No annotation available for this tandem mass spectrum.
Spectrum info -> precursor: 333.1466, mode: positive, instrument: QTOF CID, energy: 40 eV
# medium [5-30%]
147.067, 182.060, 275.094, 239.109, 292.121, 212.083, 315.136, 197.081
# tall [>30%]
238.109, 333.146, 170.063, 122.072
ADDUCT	[M+H]+
FORMULA	C18H16N6O
SMILES	Cc1nc(Nc2cccc(Oc3ccccn3)c2)c2cnn(C)c2n1
